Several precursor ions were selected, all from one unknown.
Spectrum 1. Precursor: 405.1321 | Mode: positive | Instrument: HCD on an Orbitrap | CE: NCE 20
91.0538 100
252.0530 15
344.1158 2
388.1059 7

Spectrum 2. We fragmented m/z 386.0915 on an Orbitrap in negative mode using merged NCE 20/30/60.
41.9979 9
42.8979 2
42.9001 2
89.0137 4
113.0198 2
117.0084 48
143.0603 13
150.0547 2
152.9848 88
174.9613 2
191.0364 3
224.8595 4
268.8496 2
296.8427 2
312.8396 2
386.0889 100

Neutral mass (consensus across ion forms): 387.0983 from 405.1321 as [M+NH4]+, 387.0988 from 386.0915 as [M-H]-
What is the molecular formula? C19H18ClN3O4. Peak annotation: from the [M-H]- precursor, 41.9979 CNO-. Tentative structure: O=C1Nc2nc(Cl)ccc2C2(CCN(C(=O)OCc3ccccc3)CC2)O1.
